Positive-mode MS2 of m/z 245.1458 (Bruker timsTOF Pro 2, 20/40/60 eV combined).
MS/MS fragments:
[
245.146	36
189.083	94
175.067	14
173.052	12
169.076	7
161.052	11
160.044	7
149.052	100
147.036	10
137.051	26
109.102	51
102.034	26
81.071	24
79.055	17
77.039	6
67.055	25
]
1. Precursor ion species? [M+H-H2O]+
2. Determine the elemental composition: C15H19FN2O
3. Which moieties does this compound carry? alcohol; aniline nitrogen; nitrile; benzene ring; aryl fluoride
4. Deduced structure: CC(C)C(O)C1(CNc2ccc(C#N)cc2F)CC1
